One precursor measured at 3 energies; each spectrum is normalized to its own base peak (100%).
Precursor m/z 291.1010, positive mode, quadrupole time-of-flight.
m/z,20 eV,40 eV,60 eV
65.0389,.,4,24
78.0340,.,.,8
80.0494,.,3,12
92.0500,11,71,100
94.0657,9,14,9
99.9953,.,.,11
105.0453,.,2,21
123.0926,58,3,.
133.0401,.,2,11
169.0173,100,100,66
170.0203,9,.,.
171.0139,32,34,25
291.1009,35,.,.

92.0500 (C6H6N+) becomes the base peak at high energy, while 169.0173 (C7H6ClN2O+) holds that role at low energy.
Which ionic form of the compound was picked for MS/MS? [M+H]+. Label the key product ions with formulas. 169.0173 C7H6ClN2O+; 133.0401 C7H5N2O+; 123.0926 C7H11N2+; 105.0453 C6H5N2+; 94.0657 C6H8N+; 92.0500 C6H6N+; 80.0494 C5H6N+. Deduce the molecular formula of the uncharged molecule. C14H15ClN4O. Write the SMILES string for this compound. Cc1nccc(NC(=O)N(C)Cc2cccnc2)c1Cl.
